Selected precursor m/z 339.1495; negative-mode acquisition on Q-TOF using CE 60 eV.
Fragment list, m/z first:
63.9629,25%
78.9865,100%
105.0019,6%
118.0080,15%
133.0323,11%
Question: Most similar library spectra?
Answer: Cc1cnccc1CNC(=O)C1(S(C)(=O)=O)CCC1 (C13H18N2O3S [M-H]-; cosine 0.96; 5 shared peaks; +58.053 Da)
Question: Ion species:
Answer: [M-H]-
Question: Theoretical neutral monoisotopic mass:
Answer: 340.1569
Question: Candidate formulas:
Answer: C15H24N4O3S (-0.4 ppm), C15H21F5N2O (-1.8 ppm), C23H20N2O (-2.3 ppm), C13H29N2O4PS (-5.3 ppm), C11H23F2N6O2P (-6.0 ppm); 46 CHNOPSFCl formulas within 10 ppm
Question: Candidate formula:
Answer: C15H24N4O3S
Question: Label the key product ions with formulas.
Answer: 133.0323 C5H9O2S-; 105.0019 C3H5O2S-; 78.9865 CH3O2S-; 63.9629 O2S-
Question: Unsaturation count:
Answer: 6
Question: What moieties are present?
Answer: amide, sulfone, piperidine, pyrazole
Question: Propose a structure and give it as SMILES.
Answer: O=C(NC1CCCN(c2ccnn2C)C1)C1(S(C)(=O)=O)CCC1
